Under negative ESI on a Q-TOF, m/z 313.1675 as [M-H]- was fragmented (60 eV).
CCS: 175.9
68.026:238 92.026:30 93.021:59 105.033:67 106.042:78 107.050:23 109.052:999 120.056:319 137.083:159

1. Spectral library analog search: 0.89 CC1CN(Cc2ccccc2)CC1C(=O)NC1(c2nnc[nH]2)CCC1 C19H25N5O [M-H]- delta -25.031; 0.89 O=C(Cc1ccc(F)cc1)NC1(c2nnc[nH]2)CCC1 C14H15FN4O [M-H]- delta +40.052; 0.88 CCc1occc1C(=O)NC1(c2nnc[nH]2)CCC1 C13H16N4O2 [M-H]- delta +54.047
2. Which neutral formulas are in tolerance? C12H25F3N4S (-1.4 ppm), C17H22N4O2 (+1.6 ppm), C9H26N6O4S (+3.7 ppm), C12H28FN2O4P (-7.3 ppm), C13H28ClFN2O3 (-7.9 ppm); 28 CHNOPSFCl formulas within 10 ppm
3. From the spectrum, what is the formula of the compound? C17H22N4O2
4. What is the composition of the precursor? C17H21N4O2-
5. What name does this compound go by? 2-[2-(propan-2-yloxy)phenyl]-N-[1-(4H-1,2,4-triazol-3-yl)cyclobutyl]acetamide
6. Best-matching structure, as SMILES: CC(C)Oc1ccccc1CC(=O)NC1(c2nnc[nH]2)CCC1
